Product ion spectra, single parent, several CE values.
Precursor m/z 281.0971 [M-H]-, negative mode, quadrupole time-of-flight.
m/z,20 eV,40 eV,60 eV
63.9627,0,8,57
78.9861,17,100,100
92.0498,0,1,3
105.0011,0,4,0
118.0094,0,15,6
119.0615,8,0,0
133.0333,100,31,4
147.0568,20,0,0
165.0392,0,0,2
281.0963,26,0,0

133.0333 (C5H9O2S-) rules the low-energy spectrum, and 78.9861 (CH3O2S-) rules the high-energy one.
{"fragments": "147.0568 C8H7N2O-, 133.0333 C5H9O2S-, 118.0094 C4H6O2S-, 78.9861 CH3O2S-, 63.9627 O2S-", "formula": "C13H18N2O3S", "smiles": "Cc1cnccc1CNC(=O)C1(S(C)(=O)=O)CCC1"}
